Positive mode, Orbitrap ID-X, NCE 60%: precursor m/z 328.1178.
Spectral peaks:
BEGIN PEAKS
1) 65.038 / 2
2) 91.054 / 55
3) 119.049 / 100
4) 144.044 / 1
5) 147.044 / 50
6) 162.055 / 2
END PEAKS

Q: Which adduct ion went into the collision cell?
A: [M+H]+
Q: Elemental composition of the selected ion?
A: C18H18NO5+
Q: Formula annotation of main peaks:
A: 147.044 C9H7O2+, 119.049 C8H7O+, 91.054 C7H7+
Q: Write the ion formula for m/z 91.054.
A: C7H7+
Q: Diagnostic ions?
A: 147.044 = coumaroyl acylium; 91.054 = benzyl/tropylium
Q: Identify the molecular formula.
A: C18H17NO5
Q: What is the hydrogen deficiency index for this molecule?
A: 11
Q: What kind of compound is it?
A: Amino acids, peptides, and analogues
Q: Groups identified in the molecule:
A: carboxylic acid, amide, phenol, benzene ring
Q: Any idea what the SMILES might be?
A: O=C(C=Cc1ccc(O)cc1)NC(Cc1ccc(O)cc1)C(=O)O
Q: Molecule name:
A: (2S)-3-(4-hydroxyphenyl)-2-[3-(4-hydroxyphenyl)prop-2-enamido]propanoic acid
